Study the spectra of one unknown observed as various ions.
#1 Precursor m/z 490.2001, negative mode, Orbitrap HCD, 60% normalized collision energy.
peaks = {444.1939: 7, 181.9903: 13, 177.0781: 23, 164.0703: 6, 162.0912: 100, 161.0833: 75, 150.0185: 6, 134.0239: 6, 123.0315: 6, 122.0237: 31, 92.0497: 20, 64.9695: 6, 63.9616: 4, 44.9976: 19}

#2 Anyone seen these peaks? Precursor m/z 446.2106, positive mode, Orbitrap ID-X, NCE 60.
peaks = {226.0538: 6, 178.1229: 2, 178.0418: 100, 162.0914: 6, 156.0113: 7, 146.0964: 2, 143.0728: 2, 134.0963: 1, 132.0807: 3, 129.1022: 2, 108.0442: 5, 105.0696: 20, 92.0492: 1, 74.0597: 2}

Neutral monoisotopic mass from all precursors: 445.2019 from 490.2001 as [M+HCOO]-; 445.2033 from 446.2106 as [M+H]+.
1. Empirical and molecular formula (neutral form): C23H31N3O4S
2. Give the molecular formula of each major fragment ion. from the [M+H]+ precursor, 226.0538 C10H12NO3S+, 162.0914 C10H12NO+, 156.0113 C6H6NO2S+, 105.0696 C8H9+
3. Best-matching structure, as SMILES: c1cccc(C2CN(CCCNS(=O)(=O)c3ccc(NC(=O)C(C)C)cc3)CCO2)c1
